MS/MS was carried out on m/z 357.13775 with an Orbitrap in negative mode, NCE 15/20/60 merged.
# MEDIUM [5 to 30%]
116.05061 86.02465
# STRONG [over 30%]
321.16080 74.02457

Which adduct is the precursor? [M+Cl]-
Proposed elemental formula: C20H22N2O2
Assign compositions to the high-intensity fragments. 321.16080 C20H21N2O2-, 116.05061 C8H6N-, 86.02465 C3H4NO2-, 74.02457 C2H4NO2-
Neutral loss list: ClH (hydrogen chloride) to 321.16080
Deduced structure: CC(CNC(Cc1c[nH]c2ccccc12)C(=O)O)c1ccccc1
Can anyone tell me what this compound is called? N-(2-phenylpropyl)tryptophan
